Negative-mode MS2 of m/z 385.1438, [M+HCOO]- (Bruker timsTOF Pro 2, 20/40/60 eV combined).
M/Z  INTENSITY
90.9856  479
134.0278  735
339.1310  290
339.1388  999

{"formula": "C16H24N2O4S", "smiles": "CC(C)Oc1ccc(CCNC(=O)C2CCN(C)S2(=O)=O)cc1"}
